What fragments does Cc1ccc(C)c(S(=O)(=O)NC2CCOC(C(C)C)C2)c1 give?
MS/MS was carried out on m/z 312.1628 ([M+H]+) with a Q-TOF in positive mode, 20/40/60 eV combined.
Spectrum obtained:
strong (>30%): 109.102 [C8H13+]
medium (5-30%): 67.054 [C5H7+] 127.112 [C8H15O+] 105.070 [C8H9+] 81.070 [C6H9+] 312.163 [C16H26NO3S+] 83.086 [C6H11+] 79.054 [C6H7+] 71.049 [C4H7O+]
weak (<5%): 186.060 [C8H12NO2S+] 107.085 [C8H11+] 169.033 [C8H9O2S+] 77.039 [C6H5+] 98.097 [C6H12N+] 91.054 [C7H7+] 242.084 [C11H16NO3S+] 103.055 [C8H7+]
Ion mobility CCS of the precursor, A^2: 164.0
